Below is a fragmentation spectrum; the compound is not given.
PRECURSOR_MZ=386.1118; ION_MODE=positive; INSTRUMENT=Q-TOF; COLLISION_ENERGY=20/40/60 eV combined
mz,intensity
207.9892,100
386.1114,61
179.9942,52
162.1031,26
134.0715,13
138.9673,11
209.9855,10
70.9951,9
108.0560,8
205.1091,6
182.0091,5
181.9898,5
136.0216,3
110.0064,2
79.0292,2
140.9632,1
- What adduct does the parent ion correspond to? [M+H]+
- Monoisotopic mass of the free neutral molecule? 385.1031
- Deduce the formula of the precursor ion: C18H20N5OS2+
- Annotated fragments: 207.9892 C9H6NOS2+; 179.9942 C8H6NS2+; 162.1031 C9H12N3+; 134.0715 C7H8N3+; 108.0560 C5H6N3+
- Note: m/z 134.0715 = C7H8N3+
- Going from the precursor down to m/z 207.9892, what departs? C9H14N4
- What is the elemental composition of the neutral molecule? C18H19N5OS2
- Calc. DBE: 12
- Substructure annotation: amide; aniline nitrogen; piperidine; thiophene; thiazole; pyrimidine
- Which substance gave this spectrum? 4-methyl-N-[1-(pyrimidin-2-yl)piperidin-3-yl]-2-(thiophen-3-yl)-1,3-thiazole-5-carboxamide
- Canonical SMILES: Cc1nc(-c2ccsc2)sc1C(=O)NC1CCCN(c2ncccn2)C1
